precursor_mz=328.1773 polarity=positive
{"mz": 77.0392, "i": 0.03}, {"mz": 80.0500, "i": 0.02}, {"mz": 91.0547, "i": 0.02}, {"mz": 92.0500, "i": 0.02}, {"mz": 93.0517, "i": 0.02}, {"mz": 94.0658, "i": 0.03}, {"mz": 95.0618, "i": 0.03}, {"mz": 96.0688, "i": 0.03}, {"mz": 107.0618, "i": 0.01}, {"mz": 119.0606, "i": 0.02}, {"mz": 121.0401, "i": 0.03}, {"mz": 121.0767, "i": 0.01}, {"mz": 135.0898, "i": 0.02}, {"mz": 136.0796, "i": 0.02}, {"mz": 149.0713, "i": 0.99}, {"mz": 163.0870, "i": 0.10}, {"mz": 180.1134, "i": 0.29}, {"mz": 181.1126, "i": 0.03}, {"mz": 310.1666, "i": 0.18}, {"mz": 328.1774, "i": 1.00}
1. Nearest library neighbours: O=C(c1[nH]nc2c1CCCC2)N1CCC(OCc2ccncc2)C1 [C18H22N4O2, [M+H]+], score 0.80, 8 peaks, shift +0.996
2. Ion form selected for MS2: [M+H]+
3. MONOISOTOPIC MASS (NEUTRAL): 327.1695
4. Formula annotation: C17H21N5O2
5. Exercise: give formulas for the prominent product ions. 310.1666 C17H20N5O+, 180.1134 C9H14N3O+, 163.0870 C9H11N2O+, 149.0713 C8H9N2O+, 95.0618 C5H7N2+
6. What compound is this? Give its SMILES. O=C(Nc1ccc(N2CCOCC2)cn1)c1[nH]nc2c1CCCC2
7. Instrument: Bruker timsTOF Pro 2
8. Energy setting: stepped 20/40/60 eV
9. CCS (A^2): 184.6
